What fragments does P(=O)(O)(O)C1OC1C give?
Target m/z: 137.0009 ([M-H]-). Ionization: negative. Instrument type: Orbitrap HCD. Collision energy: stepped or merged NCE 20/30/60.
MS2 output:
strong (>30%): 62.964 78.958 137.000
medium (5-30%): 80.974
